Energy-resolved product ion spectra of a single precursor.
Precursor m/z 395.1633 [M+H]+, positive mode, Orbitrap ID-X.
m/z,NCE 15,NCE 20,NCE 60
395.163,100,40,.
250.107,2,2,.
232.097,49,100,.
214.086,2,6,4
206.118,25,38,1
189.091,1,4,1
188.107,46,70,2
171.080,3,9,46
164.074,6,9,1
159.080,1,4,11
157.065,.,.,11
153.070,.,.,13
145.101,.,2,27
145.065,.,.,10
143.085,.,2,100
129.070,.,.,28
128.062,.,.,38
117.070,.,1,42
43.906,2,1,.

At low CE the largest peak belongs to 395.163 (C19H27N2O5S+); by high CE, 143.085 (C11H11+) is largest.
fragments: 232.097 C13H14NO3+, 206.118 C12H16NO2+, 188.107 C12H14NO+, 171.080 C12H11O+, 159.080 C11H11O+, 157.065 C11H9O+, 153.070 C12H9+, 145.101 C11H13+
formula: C19H26N2O5S
smiles: O=C(O)c1ccccc1C1CCN(C(=O)NCC2CCCCS2(=O)=O)CC1
